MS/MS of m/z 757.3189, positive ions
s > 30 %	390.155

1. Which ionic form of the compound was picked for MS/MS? [2M+Na]+
2. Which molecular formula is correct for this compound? C19H21N5O3
3. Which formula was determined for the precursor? C38H42N10NaO6+
4. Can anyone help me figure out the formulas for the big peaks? 390.155 C19H21N5NaO3+
5. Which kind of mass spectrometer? Bruker timsTOF Pro 2
6. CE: 20 eV
7. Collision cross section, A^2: 260.5
